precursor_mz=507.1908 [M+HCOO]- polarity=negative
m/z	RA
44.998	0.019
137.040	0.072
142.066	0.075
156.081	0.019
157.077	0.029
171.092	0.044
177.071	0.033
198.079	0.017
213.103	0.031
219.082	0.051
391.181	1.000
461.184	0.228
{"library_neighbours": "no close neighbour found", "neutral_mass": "462.1930", "formula": "C25H26F4N2O2", "precursor_ion": "C26H27F4N2O4-", "fragments": "461.184 C25H25F4N2O2-; 391.181 C22H23F4N2-; 213.103 C13H13N2O-; 171.092 C11H11N2-; 142.066 C10H8N-; 137.040 C8H6FO-", "neutral_losses": "CH2O2 (formic acid from the adduct) to 461.184", "smiles": "Cc1ccc2c(NCC(O)(CC(C)(C)c3cc(F)cc4c3OCC4)C(F)(F)F)cccc2n1", "name": "Mapracorat", "instrument": "Orbitrap ID-X", "collision_energy": "stepped or merged NCE 15/20/60"}
